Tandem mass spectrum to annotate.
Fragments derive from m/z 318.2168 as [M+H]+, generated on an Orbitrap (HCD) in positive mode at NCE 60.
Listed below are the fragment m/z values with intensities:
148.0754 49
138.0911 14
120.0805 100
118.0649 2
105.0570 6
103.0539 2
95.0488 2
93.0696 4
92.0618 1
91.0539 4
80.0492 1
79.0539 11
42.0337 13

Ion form [M+H]+; neutral M computed as 318.2168 - 1.0073 = 317.2095.
The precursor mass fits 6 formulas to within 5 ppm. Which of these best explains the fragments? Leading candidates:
C13H28ClN7 +0.2 ppm, 15%
C8H25F2N9O2 -1.3 ppm, 1%
C11H24FN9O +2.3 ppm, 74%
C18H27N3O2 -2.5 ppm, 100%
C11H27N9S -4.7 ppm, 67%
In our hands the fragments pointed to C18H27N3O2: -2.5 ppm, RDBE 7.
Product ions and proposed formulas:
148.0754 C9H10NO+, loss of C9H18N2O
138.0911 C8H12NO+, loss of C10H16N2O
120.0805 C8H10N+, loss of C10H18N2O2
79.0539 C6H7+, loss of C12H21N3O2
42.0337 C2H4N+, loss of C16H24N2O2
Interpreted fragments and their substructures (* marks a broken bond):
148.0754 *C(=O)c1cccc(N(C)C)c1
120.0805 *c1cccc(N(C)C)c1
79.0539 *c1cccc(*)c1
The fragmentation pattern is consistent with CN(C)c1cccc(C(=O)N2CCCN(C3CCOC3)CC2)c1, formula C18H27N3O2.
